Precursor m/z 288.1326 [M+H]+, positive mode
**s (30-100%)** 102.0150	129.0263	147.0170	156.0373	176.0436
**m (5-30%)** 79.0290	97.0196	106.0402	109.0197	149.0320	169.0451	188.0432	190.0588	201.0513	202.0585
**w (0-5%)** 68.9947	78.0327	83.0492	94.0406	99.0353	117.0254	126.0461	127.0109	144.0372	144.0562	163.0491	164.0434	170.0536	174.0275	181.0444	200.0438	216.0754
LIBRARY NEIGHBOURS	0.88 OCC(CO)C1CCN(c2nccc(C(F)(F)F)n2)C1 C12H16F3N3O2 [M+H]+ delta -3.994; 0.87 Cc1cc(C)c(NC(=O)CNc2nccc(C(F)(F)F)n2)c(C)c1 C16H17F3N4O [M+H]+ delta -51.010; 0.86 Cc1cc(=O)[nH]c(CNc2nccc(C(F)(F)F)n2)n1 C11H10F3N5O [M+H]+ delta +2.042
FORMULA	C13H16F3N3O
FRAGMENTS	190.0588 C7H7F3N3+; 176.0436 C6H5F3N3+; 156.0373 C6H4F2N3+; 149.0320 C5H4F3N2+; 147.0170 C5H2F3N2+; 129.0263 C5H3F2N2+; 109.0197 C5H2FN2+; 79.0290 C4H3N2+
RDBE	6
SMILES	FC(F)(F)c1ccnc(N(CC2CCOC2)C2CC2)n1
INSTRUMENT	Bruker timsTOF Pro 2
COLLISION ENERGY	60 eV
CCS	156.9
